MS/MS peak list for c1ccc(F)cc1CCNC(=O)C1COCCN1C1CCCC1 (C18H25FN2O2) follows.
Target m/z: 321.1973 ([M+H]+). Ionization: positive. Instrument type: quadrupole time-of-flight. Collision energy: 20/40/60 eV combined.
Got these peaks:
- STRONG (above 30% of base peak): 86.0604 [C4H8NO+] 154.1234 [C9H16NO+] 321.1975 [C18H26FN2O2+]
- MEDIUM (5-30%): 253.1350 [C13H18FN2O2+]
- WEAK (below 5%): 123.0607 [C8H8F+]
